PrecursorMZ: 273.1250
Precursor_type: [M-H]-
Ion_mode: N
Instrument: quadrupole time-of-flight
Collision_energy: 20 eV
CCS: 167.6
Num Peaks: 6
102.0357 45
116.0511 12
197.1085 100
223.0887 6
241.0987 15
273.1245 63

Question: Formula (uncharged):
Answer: C15H18N2O3
Question: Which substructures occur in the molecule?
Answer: carboxylic acid; methoxy; tertiary amine; nitrile; benzene ring; pyrrolidine
Question: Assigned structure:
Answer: O=C(O)C1(COC)CCCN1Cc1cccc(C#N)c1
